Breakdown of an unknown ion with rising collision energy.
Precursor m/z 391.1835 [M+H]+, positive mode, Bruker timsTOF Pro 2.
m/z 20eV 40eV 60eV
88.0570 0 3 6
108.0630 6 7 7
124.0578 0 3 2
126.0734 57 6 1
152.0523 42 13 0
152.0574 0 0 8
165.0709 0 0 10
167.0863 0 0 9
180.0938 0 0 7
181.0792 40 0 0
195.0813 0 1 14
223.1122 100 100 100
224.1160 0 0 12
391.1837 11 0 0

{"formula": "C21H24F2N2O3", "smiles": "CC1Cc2cc(-c3ccc(CNC(=O)N(CCO)CC(F)F)cc3)ccc2O1"}
